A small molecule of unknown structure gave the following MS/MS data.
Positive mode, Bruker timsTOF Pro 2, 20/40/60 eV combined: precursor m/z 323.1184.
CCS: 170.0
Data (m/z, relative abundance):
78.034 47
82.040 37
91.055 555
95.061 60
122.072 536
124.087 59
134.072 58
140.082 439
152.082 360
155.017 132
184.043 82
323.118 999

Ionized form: [M+H]+. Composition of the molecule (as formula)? C14H18N4O3S. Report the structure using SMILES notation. Cc1ccccc1S(=O)(=O)NCC1CCOC1c1ncn[nH]1.
